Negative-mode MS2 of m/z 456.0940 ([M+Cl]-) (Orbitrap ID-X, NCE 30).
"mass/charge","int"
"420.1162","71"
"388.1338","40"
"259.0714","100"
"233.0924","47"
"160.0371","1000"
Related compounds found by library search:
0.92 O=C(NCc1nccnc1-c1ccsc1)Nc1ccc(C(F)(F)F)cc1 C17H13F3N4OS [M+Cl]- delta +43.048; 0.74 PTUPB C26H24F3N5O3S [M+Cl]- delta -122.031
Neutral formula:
C20H18F3N3O4
Major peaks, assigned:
420.1162 C20H17F3N3O4-
Structure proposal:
O=C(NCC1CC(=O)N(c2ccc3c(c2)OCO3)C1)Nc1cccc(C(F)(F)F)c1
